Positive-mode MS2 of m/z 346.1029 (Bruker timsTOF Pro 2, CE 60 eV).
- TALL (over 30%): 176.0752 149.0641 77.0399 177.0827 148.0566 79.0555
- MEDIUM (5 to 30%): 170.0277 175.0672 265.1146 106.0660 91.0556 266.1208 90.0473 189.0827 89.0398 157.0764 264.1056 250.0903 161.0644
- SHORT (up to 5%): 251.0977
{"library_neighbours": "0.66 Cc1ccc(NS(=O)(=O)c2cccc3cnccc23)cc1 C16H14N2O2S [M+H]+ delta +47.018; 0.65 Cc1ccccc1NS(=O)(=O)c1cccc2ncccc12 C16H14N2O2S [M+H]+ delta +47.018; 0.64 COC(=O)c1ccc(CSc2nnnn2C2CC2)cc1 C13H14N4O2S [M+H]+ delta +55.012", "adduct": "[M+H]+", "neutral_mass": "345.0947", "candidate_formulas": "C17H16FN3O2S (+2.6 ppm), C12H16F5N3OS (+6.4 ppm), C13H25Cl2NO3S (+7.0 ppm); 83 CHNOPSFCl formulas within 10 ppm", "formula": "C17H16FN3O2S", "smiles": "Cc1cc(NCc2cccc(S(N)(=O)=O)c2)c2cccc(F)c2n1"}
